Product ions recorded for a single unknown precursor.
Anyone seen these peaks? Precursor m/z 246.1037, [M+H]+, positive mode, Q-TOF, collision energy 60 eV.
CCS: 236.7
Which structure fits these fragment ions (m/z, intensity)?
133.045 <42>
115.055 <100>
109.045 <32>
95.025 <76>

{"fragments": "133.045 C9H6F+, 109.045 C7H6F+, 95.025 C4H3N2O+", "formula": "C13H12FN3O", "rdbe": "9", "smiles": "O=C(NC1CCc2c(F)cccc21)c1cc[nH]n1"}
